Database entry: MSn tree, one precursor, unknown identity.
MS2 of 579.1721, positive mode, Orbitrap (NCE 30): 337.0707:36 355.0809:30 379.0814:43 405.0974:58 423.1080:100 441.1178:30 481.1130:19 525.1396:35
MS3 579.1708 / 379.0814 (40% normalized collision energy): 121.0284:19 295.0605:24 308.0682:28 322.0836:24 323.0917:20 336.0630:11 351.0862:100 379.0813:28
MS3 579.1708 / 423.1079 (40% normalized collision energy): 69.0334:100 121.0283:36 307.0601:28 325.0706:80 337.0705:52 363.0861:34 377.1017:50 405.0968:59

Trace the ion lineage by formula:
C27H31O14+, minus C6H16O7 gives C21H15O7+
C27H31O14+, minus C4H12O6 gives C23H19O8+
{"adduct": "[M+H]+", "formula": "C27H30O14", "class": "Phenylpropanoids and polyketides / Flavonoids", "np_class": "Shikimates and Phenylpropanoids > Flavonoids > Flavones", "smiles": "CC1OC(c2c(O)c(C3OC(CO)C(O)C(O)C3O)c3oc(-c4ccc(O)cc4)cc(=O)c3c2O)C(O)C(O)C1O", "name": "Isoviolanthin", "main_family": "Marattiaceae"}
